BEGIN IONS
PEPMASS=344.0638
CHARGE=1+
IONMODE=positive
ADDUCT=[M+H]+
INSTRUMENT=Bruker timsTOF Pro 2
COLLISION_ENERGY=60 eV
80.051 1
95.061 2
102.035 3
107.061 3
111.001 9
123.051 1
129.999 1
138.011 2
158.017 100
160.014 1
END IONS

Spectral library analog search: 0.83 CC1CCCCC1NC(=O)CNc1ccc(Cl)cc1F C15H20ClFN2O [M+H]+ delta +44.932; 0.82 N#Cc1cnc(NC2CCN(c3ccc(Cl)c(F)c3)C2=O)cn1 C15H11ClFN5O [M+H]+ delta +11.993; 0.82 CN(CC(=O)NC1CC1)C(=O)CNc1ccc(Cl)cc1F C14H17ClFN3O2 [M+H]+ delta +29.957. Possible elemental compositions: C11H10FN5O7 (+0.3 ppm), C14H15ClFN3O2S (+2.2 ppm), C9H15F2N5O3S2 (-5.6 ppm), C12H14F4NO4P (-9.1 ppm); 101 CHNOPSFCl formulas within 10 ppm. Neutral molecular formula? C14H15ClFN3O2S. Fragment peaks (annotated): 158.017 C7H6ClFN+. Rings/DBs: 8. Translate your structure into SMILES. CCN(c1ccc(Cl)cc1F)S(=O)(=O)c1cnc2n1CCC2.
